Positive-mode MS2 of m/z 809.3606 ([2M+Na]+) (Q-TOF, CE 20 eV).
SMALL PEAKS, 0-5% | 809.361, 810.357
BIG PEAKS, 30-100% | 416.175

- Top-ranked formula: C23H24FN3O2
- What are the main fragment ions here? 416.175 C23H24FN3NaO2+
